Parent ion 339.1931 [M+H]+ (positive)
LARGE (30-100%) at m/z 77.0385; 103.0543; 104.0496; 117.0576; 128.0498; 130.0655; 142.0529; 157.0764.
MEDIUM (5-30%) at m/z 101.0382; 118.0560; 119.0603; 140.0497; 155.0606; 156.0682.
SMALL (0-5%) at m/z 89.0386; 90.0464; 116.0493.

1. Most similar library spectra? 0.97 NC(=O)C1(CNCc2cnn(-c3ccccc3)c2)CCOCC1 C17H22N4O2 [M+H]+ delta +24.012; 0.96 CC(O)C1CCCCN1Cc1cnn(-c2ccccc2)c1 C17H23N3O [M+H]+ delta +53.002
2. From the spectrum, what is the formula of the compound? C18H22N6O
3. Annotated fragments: 157.0764 C10H9N2+; 156.0682 C10H8N2+; 155.0606 C10H7N2+; 142.0529 C9H6N2+; 140.0497 C10H6N+; 128.0498 C9H6N+; 119.0603 C7H7N2+; 77.0385 C6H5+
4. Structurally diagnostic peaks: 77.0385 = phenyl
5. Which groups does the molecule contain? methoxy, secondary amine, benzene ring, pyrazole
6. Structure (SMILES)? c1nn(-c2ccccc2)cc1CNC1CCCn2nc(COC)nc21
7. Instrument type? Bruker timsTOF Pro 2
8. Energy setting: 60 eV
9. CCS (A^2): 183.1
